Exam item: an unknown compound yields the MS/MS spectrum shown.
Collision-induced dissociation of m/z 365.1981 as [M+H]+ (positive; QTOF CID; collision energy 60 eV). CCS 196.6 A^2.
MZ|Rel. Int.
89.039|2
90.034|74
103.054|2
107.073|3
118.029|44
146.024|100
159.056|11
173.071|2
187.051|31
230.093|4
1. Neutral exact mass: 364.1899
2. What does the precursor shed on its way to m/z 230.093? C9H13N
3. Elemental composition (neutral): C21H24N4O2
4. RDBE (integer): 12
5. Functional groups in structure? amide, aniline nitrogen, benzene ring
6. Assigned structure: CCN(CCNC(=O)c1ccc(-c2nnc(C)o2)cc1)c1ccccc1C
